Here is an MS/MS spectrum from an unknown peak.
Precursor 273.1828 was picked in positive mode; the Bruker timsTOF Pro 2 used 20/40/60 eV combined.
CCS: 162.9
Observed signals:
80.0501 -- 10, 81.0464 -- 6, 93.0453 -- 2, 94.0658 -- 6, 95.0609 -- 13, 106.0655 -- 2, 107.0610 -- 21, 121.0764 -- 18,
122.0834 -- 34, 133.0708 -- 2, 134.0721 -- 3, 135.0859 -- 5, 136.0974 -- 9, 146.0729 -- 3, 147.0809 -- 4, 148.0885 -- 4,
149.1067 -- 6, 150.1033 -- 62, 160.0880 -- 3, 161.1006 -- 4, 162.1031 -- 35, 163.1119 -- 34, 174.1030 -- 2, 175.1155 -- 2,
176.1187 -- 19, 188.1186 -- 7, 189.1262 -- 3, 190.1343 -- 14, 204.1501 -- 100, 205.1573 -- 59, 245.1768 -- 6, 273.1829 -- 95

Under [M+H]+, neutral M equals 273.1828 - 1.0073 = 272.1755 Da.
Mass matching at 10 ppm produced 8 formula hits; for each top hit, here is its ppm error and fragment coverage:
C11H21FN6O -2.1 ppm, 79%
C14H20N6 +2.1 ppm, 96%
C13H25ClN4 -4.6 ppm, 24%
C13H24N2O4 +7.0 ppm, 41%
C18H24O2 -7.7 ppm, 71%
C14H20N6 accounts for the largest share of fragment intensity and is selected (+2.1 ppm, RDBE 8).
Fragment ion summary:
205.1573 C12H19N3+, loss of C2H2N3
204.1501 C12H18N3+, loss of C2H3N3
176.1187 C10H14N3+, loss of C4H7N3
163.1119 C9H13N3+, loss of C5H8N3
162.1031 C9H12N3+, loss of C5H9N3
150.1033 C8H12N3+, loss of C6H9N3
122.0834 C7H10N2+, loss of C7H11N4
121.0764 C7H9N2+, loss of C7H12N4
107.0610 C6H7N2+, loss of C8H14N4
Interpreted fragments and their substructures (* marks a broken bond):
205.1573 *C1CCN(c2ccnc(C(C)C)n2)CC1
204.1501 *C1CCN(c2ccnc(C(C)C)n2)CC1
122.0834 *c1ccnc(C(C)C)n1
121.0764 *c1ccnc(C(C)C)n1
Here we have 2-(propan-2-yl)-4-[4-(1H-1,2,3-triazol-1-yl)piperidin-1-yl]pyrimidine, C14H20N6, whose SMILES is n1ccn(C2CCN(c3ccnc(C(C)C)n3)CC2)n1.
